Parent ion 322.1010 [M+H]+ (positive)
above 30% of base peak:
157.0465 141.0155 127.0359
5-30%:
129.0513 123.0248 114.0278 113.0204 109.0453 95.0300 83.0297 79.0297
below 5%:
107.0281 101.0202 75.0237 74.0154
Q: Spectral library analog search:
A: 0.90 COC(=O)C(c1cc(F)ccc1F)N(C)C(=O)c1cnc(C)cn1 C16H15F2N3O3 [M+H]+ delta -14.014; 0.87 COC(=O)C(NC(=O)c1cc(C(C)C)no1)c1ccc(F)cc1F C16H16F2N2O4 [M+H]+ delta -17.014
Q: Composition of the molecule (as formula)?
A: C15H13F2N3O3
Q: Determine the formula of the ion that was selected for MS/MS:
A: C15H14F2N3O3+
Q: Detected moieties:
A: ester; amide; methoxy; benzene ring; aryl fluoride
Q: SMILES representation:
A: COC(=O)C(c1cc(F)ccc1F)N(C)C(=O)c1cnccn1
Q: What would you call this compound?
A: methyl 2-(2,5-difluorophenyl)-2-[N-methyl-1-(pyrazin-2-yl)formamido]acetate
Q: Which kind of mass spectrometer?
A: Bruker timsTOF Pro 2
Q: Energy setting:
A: 60 eV
Q: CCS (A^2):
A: 161.1
